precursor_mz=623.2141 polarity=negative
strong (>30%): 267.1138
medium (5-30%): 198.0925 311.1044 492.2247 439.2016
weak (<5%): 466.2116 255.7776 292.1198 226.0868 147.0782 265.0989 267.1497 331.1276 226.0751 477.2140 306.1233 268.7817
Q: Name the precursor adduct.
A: [2M-H]-
Q: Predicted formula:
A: C17H16N2O4
Q: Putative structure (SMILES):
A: CC1(C)Cc2cc(C=Cc3ncc(C(=O)O)c(=O)[nH]3)ccc2O1
Q: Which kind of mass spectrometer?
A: Bruker timsTOF Pro 2
Q: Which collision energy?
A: 60 eV
Q: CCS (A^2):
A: 255.3
